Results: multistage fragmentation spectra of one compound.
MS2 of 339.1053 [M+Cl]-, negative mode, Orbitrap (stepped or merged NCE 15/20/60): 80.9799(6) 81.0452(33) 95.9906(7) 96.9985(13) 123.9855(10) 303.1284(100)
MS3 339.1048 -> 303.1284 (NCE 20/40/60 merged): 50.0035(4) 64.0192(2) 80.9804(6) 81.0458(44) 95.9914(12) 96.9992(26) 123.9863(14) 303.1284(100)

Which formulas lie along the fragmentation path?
C15H20ClN4OS- -(ClH)-> C15H19N4OS-
{"formula": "C15H20N4OS", "smiles": "Cc1nccn1CC1CCN(C(=O)Nc2cccs2)CC1"}
